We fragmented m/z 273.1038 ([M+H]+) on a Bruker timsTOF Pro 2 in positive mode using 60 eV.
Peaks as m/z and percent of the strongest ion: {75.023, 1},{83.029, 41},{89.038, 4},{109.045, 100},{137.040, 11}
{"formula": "C15H13FN2O2", "precursor_ion": "C15H14FN2O2+", "diagnostic_ions": "109.045 = fluorobenzyl", "smiles": "N(C(=O)c1cccc(F)c1C)c1cccc(C(N)=O)c1", "name": "N-(3-carbamoylphenyl)-3-fluoro-2-methylbenzamide"}
